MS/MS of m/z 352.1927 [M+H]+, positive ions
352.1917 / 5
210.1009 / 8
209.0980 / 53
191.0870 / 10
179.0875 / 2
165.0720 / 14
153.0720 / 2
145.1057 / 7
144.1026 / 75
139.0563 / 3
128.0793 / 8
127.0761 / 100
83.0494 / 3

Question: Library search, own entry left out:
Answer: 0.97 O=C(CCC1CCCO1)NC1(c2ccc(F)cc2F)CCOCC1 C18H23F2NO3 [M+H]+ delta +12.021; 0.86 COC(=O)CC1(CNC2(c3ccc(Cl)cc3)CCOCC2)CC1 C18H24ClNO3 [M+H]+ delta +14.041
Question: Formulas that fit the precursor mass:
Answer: C12H26FN7O2S (+0.4 ppm), C16H27F2NO5 (-0.9 ppm), C19H26FNO4 (+2.4 ppm), C9H25ClF3N9 (-5.5 ppm), C19H27ClFN3 (-6.6 ppm); 35 CHNOPSFCl formulas within 10 ppm
Question: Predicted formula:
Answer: C19H26FNO4
Question: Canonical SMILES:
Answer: COc1cccc(C2(NC(=O)CCC3CCCO3)CCOCC2)c1F
Question: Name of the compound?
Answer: N-[4-(2-fluoro-3-methoxyphenyl)oxan-4-yl]-3-(oxolan-2-yl)propanamide
Question: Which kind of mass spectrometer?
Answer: Bruker timsTOF Pro 2
Question: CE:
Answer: 20 eV
Question: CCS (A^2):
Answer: 181.3
